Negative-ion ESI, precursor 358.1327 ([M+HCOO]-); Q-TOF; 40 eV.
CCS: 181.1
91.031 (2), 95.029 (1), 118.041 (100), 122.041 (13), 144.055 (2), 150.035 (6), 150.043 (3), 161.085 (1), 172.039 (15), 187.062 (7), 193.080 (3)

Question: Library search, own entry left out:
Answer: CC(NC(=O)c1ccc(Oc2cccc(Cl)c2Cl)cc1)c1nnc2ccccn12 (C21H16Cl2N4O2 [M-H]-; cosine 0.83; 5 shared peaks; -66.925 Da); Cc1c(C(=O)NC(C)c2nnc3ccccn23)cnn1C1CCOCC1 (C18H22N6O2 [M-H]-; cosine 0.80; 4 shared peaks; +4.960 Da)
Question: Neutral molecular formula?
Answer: C16H16FN5O
Question: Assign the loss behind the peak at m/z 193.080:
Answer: C7H7N3O2
Question: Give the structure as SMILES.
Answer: CC(NC(=O)NCc1ccc(F)cc1)c1nnc2ccccn12
